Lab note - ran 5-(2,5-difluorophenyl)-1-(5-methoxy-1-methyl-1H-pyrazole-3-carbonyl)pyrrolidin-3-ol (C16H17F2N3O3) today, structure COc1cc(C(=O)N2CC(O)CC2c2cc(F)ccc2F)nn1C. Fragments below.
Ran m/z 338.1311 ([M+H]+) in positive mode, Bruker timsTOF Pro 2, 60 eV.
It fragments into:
70.029  2.1 / 81.045  4.2 / 96.032  10.8
124.027  47.2 / 139.051  100.0
